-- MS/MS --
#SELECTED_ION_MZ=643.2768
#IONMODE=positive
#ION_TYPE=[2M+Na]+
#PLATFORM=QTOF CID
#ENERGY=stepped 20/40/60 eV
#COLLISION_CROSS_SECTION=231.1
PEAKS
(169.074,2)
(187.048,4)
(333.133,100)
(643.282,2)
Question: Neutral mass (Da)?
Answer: 310.1430
Question: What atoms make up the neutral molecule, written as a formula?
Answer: C17H18N4O2
Question: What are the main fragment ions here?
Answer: 333.133 C17H18N4NaO2+; 187.048 C8H8N2NaO2+
Question: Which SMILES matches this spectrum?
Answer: COc1ccc(C)nc1NC(=O)N(C)Cc1ccc(C#N)cc1
